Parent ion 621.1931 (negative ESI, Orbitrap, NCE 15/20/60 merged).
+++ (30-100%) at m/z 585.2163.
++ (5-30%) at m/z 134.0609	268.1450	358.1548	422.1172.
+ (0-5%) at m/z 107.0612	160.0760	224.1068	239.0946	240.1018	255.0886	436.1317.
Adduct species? [M+Cl]-. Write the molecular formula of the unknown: C32H34N4O5S. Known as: Orexin 2 Receptor Agonist. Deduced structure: COc1ccc(-c2cccc(C(=O)N(C)C)c2)cc1S(=O)(=O)Nc1cccc(NCCNC(=O)c2cccc(C)c2)c1.
